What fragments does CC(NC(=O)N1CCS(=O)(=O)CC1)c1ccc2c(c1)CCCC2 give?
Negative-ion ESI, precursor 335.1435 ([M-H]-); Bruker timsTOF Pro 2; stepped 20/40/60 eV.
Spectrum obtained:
134.028; 1.00 = C4H8NO2S-
243.151; 0.20 = C15H19N2O-
63.963; 0.12 = O2S-
335.143; 0.08 = C17H23N2O3S-
217.135; 0.07 = C13H17N2O-
64.970; 0.04 = HO2S-
200.109; 0.02 = C13H14NO-
Collision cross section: 185.5
